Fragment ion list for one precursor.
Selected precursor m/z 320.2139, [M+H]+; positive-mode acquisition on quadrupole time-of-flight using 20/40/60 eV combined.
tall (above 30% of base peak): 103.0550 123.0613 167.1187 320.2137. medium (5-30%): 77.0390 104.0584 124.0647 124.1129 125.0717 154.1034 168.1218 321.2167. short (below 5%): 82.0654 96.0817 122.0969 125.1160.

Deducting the [M+H]+ adduct from the precursor gives 320.2139 - 1.0073 = 319.2066 Da.
The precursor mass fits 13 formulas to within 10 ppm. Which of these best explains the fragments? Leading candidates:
C15H27F2N3O2 -1.6 ppm, 44%
C18H26FN3O +2.0 ppm, 88%
C11H23F2N9 +6.8 ppm, 45%
C15H30FN3OS -8.6 ppm, 42%
C18H26FN3O explains m/z 167.1187 as C9H15N2O+, a fragment for which C11H23F2N9 has no subformula.
Assigned: C18H26FN3O; ppm error +2.0; rings + double bonds 7.
Fragment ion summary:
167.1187 C9H15N2O+, loss of C9H12FN
154.1034 C9H13FN+, loss of C9H14N2O
125.0717 C6H9N2O+, loss of C12H18FN
124.1129 C8H14N+, loss of C10H13FN2O
123.0613 C8H8F+, loss of C10H19N3O
96.0817 C6H10N+, loss of C12H17FN2O
82.0654 C5H8N+, loss of C13H19FN2O
77.0390 C6H5+, loss of C12H22FN3O; phenyl
Substructures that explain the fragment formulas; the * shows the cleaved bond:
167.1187 *C(=O)NC1CCN(CC=C)CC1
154.1034 *N(C)C(C)c1ccccc1F
125.0717 *C(=O)NC1CCN(*)CC1
124.1129 *C1CCN(CC=C)CC1
Our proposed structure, C1CN(CC=C)CCC1NC(=O)N(C)C(C)c1ccccc1F, matches the formula C18H26FN3O.
